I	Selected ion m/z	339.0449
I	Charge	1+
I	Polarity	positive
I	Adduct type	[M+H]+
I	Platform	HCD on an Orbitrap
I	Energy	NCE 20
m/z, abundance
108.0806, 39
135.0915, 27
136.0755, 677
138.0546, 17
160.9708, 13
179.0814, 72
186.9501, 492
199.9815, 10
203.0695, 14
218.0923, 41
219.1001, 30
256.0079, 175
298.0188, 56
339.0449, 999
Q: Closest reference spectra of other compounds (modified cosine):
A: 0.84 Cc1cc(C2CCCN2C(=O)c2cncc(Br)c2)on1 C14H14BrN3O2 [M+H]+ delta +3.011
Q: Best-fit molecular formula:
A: C13H15BrN4O2
Q: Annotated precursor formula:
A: C13H16BrN4O2+
Q: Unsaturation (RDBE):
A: 8
Q: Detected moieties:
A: amide; pyrrolidine; pyrazole; aryl bromide
Q: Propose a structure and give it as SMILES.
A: Cn1ncc(Br)c1C(=O)N1CCCC1c1cc(C)no1
Q: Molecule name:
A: 5-[1-(4-BROMO-1-METHYL-1H-PYRAZOLE-5-CARBONYL)PYRROLIDIN-2-YL]-3-METHYL-1,2-OXAZOLE
